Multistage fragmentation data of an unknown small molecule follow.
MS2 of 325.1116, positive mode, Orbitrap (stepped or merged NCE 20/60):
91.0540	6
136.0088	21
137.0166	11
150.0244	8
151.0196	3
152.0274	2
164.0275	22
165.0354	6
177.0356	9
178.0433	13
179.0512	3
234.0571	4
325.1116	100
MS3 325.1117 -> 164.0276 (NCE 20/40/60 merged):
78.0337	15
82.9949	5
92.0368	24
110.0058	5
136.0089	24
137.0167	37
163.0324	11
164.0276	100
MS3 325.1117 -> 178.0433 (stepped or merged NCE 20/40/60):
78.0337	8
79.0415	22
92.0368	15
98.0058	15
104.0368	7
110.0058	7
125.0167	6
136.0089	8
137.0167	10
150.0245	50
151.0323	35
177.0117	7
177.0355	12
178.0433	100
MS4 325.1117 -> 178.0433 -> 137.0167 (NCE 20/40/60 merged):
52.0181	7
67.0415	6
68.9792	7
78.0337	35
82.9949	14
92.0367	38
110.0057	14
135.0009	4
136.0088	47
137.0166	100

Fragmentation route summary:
C17H17N4OS+ -(C10H11NO)-> C7H6N3S+
C17H17N4OS+ -(C9H9NO)-> C8H8N3S+ -(C2H3N)-> C6H5N2S+
Determine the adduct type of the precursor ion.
[M+H]+
What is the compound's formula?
C17H16N4OS
SMILES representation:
O=C1CN(c2nc3cnccc3s2)CCN1Cc1ccccc1
